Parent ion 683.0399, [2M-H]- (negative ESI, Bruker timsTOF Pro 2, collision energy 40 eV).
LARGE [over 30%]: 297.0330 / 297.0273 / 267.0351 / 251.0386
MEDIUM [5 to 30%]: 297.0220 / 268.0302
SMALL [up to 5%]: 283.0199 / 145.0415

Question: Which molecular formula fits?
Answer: C15H10N4O2S2
Question: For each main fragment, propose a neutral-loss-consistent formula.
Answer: 297.0273 C14H9N4S2-
Question: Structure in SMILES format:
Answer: O=C(O)CSc1nc2ccccc2c2nc(-c3cccs3)nn12
Question: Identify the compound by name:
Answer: 2-{[2-(thiophen-2-yl)-[1,2,4]triazolo[1,5-c]quinazolin-5-yl]sulfanyl}acetic acid
